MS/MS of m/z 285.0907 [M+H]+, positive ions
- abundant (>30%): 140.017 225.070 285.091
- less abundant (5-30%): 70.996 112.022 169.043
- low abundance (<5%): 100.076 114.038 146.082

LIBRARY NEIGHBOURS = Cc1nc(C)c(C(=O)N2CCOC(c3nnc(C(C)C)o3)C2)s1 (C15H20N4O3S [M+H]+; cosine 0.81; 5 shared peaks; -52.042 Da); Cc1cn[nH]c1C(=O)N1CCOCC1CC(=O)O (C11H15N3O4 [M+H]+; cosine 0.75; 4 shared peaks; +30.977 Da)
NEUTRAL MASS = 284.0831
FORMULA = C12H16N2O4S
PRECURSOR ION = C12H17N2O4S+
FRAGMENTS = 225.070 C10H13N2O2S+, 169.043 C7H9N2OS+, 140.017 C6H6NOS+, 112.022 C5H6NS+
SMILES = COC1(C(=O)O)CCN(C(=O)c2sc(C)nc2C)C1
INSTRUMENT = Bruker timsTOF Pro 2
COLLISION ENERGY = stepped 20/40/60 eV
CCS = 165.4
